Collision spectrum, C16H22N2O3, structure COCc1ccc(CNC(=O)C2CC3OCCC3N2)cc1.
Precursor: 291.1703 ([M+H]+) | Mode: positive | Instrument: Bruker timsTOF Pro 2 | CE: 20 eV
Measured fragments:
peaks = {112.0765: 1000, 135.0813: 266, 291.1709: 222, 259.1445: 82, 94.0656: 81, 246.1500: 54, 152.1075: 43}
